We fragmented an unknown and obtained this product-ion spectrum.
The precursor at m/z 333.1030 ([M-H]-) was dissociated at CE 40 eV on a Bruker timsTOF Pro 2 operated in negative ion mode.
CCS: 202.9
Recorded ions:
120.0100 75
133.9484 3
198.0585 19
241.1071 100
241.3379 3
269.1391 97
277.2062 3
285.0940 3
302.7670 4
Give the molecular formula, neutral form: C15H18N4O3S
Tentative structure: Cc1nn(-c2ccccc2)cc1NC(=O)CN1CCCS1(=O)=O
